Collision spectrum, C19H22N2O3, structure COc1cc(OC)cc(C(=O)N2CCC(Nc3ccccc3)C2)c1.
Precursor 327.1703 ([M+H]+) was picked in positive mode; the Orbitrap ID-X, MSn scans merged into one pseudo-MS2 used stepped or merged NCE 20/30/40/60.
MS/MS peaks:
strong (>30%): 165.055 155.070 122.036 107.013 79.018
medium (5-30%): 327.170 95.049 51.023
